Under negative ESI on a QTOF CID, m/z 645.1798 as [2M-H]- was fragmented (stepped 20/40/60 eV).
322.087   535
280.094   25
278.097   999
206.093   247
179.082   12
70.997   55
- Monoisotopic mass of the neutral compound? 323.0940
- What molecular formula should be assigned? C14H17N3O4S
- Which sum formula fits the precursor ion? C28H33N6O8S2-
- Output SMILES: Cc1nc(CNC(=O)C(C)c2c(C)noc2C)sc1C(=O)O
